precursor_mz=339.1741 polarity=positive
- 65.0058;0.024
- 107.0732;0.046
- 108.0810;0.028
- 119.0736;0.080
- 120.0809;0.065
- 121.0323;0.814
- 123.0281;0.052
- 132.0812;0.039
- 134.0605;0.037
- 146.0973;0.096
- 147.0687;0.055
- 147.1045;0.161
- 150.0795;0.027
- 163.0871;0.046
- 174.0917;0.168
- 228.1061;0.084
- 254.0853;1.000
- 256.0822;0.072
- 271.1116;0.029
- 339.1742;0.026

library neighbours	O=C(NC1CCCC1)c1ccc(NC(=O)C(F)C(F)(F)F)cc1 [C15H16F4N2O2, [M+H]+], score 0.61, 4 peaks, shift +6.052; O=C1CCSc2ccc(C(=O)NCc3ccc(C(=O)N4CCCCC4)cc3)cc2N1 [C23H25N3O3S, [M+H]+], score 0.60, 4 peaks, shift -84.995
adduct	[M+H]+
candidate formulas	C17H26N2O3S (+1.2 ppm), C14H24F6O2 (-3.6 ppm), C11H27N6O2PS (+4.3 ppm), C15H23FN6S (-6.1 ppm), C9H22F4N6O3 (-6.3 ppm); 42 CHNOPSFCl formulas within 10 ppm
formula	C17H26N2O3S
fragments	254.0853 C12H16NO3S+, 228.1061 C11H18NO2S+, 174.0917 C11H12NO+, 147.1045 C10H13N+, 146.0973 C10H12N+, 121.0323 C4H9O2S+, 120.0809 C8H10N+, 119.0736 C8H9N+
smiles	Cc1cc(C(=O)NC2CCCC2)ccc1NCCCS(C)(=O)=O
instrument	Bruker timsTOF Pro 2
collision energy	40 eV
ccs	188.5
